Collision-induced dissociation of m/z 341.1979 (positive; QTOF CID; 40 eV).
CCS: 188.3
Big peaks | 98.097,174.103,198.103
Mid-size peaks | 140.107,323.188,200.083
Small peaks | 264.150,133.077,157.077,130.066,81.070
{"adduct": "[M+H]+", "candidate_formulas": "C19H24N4O2 (+2.1 ppm), C15H29FO7 (+2.6 ppm), C16H28ClF3N2 (+3.9 ppm), C14H30FN2O4P (-6.2 ppm), C16H34ClO3P (-8.2 ppm); 39 CHNOPSFCl formulas within 10 ppm", "formula": "C19H24N4O2", "neutral_losses": "H2O (water) to 323.188", "smiles": "CC(=O)NC1(C(=O)Nc2cc(C)n(-c3ccccc3)n2)CCCCC1", "name": "1-acetamido-N-(5-methyl-1-phenyl-1H-pyrazol-3-yl)cyclohexane-1-carboxamide"}
